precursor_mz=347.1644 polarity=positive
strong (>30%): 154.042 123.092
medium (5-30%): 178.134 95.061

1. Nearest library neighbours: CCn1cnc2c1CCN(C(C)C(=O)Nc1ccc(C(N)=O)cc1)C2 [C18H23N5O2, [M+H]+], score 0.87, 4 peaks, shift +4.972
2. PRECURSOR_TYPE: [M+H]+
3. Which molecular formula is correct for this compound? C18H23ClN4O
4. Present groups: amide; tertiary amine; benzene ring; imidazole; aryl chloride
5. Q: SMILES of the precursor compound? CCn1cnc2c1CCN(C(C)C(=O)Nc1cccc(Cl)c1C)C2
6. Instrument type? Bruker timsTOF Pro 2
7. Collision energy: 40 eV
8. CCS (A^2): 182.2
